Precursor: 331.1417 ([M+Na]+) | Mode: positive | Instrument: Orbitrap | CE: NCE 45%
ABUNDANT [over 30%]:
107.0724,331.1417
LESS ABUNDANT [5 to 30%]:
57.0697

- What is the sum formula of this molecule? C19H20N2O2
- Main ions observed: 107.0724 C7H9N+, 57.0697 C4H9+
- Calculate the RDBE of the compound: 11
- Enter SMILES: O=C(CCc1ccccc1)Nc1cccc(N2CCCC2=O)c1
